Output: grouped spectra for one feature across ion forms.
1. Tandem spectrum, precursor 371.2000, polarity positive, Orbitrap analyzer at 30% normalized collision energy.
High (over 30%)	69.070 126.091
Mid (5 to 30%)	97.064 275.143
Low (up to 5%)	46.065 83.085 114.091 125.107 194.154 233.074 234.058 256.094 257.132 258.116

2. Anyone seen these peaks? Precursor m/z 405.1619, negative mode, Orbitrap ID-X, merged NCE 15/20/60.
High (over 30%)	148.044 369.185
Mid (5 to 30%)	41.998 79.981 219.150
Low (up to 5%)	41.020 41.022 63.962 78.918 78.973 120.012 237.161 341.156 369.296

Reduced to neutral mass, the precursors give 370.1927 from 371.2000 as [M+H]+, 370.1925 from 405.1619 as [M+Cl]-.
formula: C18H30N2O4S
fragments: from the [M+Cl]- precursor, 369.185 C18H29N2O4S-; 219.150 C13H19N2O-; 148.044 C5H10NO2S-; 79.981 H2NO2S-; 41.998 CNO-
name: N-cyclobutylmethanesulfonyl-4-cyclopentaneamidocyclohexane-1-carboxamide
smiles: O=C(NC1CCC(C(=O)NS(=O)(=O)CC2CCC2)CC1)C1CCCC1
